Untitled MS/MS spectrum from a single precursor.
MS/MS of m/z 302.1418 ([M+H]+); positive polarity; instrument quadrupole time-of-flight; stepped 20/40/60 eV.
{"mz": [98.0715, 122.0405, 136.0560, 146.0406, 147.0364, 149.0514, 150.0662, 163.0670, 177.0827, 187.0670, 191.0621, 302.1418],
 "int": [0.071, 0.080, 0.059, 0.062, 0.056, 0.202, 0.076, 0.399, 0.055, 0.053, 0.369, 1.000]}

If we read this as [M+H]+, the neutral should be 302.1418 - 1.0073 = 301.1345 Da.
30 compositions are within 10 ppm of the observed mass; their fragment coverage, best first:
C15H16FN5O +2.1 ppm, 96%
C8H24N5O3PS +2.6 ppm, 86%
C14H23NO4S -0.8 ppm, 81%
C7H18ClF2N9 +1.2 ppm, 78%
C11H24FNO5S -4.6 ppm, 69%
Highest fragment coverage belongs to C15H16FN5O, which deviates by +2.1 ppm and has RDBE 10.
Product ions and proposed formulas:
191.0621 C10H8FN2O+, loss of C5H9N3
163.0670 C9H8FN2+, loss of C6H9N3O
150.0662 C7H8N3O+, loss of C8H9FN2
149.0514 C8H6FN2+, loss of C7H11N3O
122.0405 C7H5FN+, loss of C8H12N4O
Parts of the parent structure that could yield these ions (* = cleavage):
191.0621 *CN(CCO*)c1cccc(F)c1C#N
122.0405 *c1cccc(F)c1C#N
Structure: CCn1cnnc1C1CN(c2cccc(F)c2C#N)CCO1 (C15H16FN5O).
